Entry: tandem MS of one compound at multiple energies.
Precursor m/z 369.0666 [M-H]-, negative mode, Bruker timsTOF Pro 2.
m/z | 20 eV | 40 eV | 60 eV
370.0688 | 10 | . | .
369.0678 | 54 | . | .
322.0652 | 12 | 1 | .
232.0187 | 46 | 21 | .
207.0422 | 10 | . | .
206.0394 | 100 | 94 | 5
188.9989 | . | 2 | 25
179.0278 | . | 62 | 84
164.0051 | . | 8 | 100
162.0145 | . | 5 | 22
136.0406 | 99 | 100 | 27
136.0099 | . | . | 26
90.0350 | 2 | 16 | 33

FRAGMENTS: 322.0652 C17H12N3O2S-, 232.0187 C10H6N3O2S-, 206.0394 C9H8N3OS-, 179.0278 C8H7N2OS-, 162.0145 C7H4N3S-, 136.0406 C7H6NO2-, 90.0350 C6H4N-
FORMULA: C17H14N4O4S
SMILES: c1(NC(C)=O)ccc2nc(NC(=O)Cc3ccccc3[N+](=O)[O-])sc2c1
